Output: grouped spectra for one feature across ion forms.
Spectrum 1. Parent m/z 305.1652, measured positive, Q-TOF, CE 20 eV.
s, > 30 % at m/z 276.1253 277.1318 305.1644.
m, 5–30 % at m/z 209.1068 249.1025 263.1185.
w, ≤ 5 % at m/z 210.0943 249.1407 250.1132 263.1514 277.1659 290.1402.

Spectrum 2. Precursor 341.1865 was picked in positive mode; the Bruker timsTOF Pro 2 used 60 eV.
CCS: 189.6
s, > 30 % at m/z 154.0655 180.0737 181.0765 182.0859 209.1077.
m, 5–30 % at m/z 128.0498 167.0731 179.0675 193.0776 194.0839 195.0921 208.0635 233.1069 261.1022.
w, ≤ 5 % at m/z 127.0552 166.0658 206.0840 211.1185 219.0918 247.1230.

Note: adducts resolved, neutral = 340.1791 from 305.1652 as [M+H-2H2O]+; 340.1792 from 341.1865 as [M+H]+.
FORMULA	C20H24N2O3
FRAGMENTS	from the [M+H]+ precursor, 209.1077 C14H13N2+; 194.0839 C13H10N2+; 182.0859 C12H10N2+; 181.0765 C12H9N2+; 167.0731 C12H9N+
SMILES	CCn1c2ccccc2c2cc(NC(=O)C(O)C(C)(O)CC)ccc21
NAME	N-(9-ethyl-9H-carbazol-3-yl)-2,3-dihydroxy-3-methylpentanamide
